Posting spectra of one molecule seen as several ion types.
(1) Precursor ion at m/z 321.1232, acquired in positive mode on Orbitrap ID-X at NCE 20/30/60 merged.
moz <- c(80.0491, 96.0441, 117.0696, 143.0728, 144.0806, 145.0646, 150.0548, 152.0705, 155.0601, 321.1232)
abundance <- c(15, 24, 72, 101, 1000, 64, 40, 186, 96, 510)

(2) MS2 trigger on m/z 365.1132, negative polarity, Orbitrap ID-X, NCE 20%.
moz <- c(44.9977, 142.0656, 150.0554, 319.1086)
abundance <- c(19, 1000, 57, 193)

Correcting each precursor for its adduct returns 320.1159 from 321.1232 as [M+H]+; 320.1150 from 365.1132 as [M+HCOO]-.
- Formula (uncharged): C19H16N2O3
- Fragment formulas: from the [M+H]+ precursor, 155.0601 C10H7N2+, 152.0705 C8H10NO2+, 150.0548 C8H8NO2+, 144.0806 C10H10N+, 143.0728 C10H9N+
- Inferred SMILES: C1COc2ccc(NC(=O)Nc3cccc4ccccc34)cc2O1
